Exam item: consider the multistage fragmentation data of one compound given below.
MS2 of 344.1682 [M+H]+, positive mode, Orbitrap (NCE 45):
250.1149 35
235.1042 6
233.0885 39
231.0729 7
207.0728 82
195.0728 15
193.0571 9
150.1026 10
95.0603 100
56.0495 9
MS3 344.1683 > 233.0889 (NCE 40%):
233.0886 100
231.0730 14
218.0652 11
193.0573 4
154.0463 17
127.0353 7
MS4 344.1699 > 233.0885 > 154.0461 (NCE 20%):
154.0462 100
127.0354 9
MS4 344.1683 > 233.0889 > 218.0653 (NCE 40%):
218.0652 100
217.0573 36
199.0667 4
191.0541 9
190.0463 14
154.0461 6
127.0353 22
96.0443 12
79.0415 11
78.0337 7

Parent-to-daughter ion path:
C18H20F2N5+ -(C5H9N3)-> C13H11F2N2+ -(CH3)-> C12H8F2N2+
1. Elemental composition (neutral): C18H19F2N5
2. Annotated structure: Cc1cn[nH]c1CNC1CCc2nc(-c3ccc(F)cc3F)cn2C1
